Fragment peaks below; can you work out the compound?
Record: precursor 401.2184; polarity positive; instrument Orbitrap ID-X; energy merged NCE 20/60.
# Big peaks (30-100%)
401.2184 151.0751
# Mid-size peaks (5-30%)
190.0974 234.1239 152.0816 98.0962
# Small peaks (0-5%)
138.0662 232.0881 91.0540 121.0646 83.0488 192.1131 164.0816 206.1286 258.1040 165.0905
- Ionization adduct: [M+H]+
- Formula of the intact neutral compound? C21H28N4O4
- What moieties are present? amide; methoxy; aniline nitrogen; benzene ring; piperidine; pyrimidine
- Structure, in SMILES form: O=C(CC1CCN(c2ccnc(OC)n2)CC1)NCc1cc(OC)cc(OC)c1
- What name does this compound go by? N-[(3,5-DIMETHOXYPHENYL)METHYL]-2-[1-(2-METHOXYPYRIMIDIN-4-YL)PIPERIDIN-4-YL]ACETAMIDE
